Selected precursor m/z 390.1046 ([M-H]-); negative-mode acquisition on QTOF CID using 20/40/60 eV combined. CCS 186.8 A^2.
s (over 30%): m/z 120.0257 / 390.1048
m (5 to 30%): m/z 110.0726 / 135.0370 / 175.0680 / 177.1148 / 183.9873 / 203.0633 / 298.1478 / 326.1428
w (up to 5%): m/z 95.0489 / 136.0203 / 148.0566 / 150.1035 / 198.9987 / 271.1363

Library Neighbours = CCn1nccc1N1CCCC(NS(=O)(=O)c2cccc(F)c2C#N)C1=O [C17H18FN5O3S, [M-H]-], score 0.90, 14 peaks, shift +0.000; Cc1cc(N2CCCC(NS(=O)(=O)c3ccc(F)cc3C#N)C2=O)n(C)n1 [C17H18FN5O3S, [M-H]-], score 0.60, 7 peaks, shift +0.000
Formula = C17H18FN5O3S
Smiles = Cc1cc(N2CCCC(NS(=O)(=O)c3cccc(F)c3C#N)C2=O)n(C)n1
Name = 2-cyano-N-[1-(1,3-dimethyl-1H-pyrazol-5-yl)-2-oxopiperidin-3-yl]-3-fluorobenzene-1-sulfonamide
